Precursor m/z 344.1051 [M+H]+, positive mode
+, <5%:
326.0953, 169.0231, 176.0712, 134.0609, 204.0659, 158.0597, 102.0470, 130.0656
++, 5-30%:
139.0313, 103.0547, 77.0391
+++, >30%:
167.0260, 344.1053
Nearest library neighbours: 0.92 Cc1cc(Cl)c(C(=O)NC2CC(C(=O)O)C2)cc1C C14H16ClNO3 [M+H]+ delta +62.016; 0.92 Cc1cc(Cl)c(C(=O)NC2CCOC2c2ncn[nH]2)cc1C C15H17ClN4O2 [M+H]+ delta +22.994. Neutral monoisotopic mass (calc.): 343.0975. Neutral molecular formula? C19H18ClNO3. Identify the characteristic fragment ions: 77.0391 = phenyl. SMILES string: Cc1cc(Cl)c(C(=O)Nc2ccc(C3CC3C(=O)O)cc2)cc1C. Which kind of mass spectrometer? Bruker timsTOF Pro 2. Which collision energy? stepped 20/40/60 eV. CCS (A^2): 265.1.
